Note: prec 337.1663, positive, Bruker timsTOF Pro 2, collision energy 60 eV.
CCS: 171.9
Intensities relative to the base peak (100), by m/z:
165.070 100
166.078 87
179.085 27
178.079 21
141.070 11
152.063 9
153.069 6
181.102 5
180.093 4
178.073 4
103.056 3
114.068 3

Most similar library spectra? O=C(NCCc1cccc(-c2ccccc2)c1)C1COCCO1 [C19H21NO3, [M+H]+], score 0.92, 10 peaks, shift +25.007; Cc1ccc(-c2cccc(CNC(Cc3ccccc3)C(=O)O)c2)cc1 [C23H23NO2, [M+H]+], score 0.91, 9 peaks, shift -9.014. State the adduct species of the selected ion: [M+H]+. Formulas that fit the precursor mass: C19H20N4O2 (+1.2 ppm), C11H25ClN8S (-6.3 ppm), C13H25ClN4O4 (+7.7 ppm); 45 CHNOPSFCl formulas within 10 ppm. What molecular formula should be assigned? C19H20N4O2. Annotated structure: Cc1nc(CNC(=O)NCCc2cccc(-c3ccccc3)c2)no1.
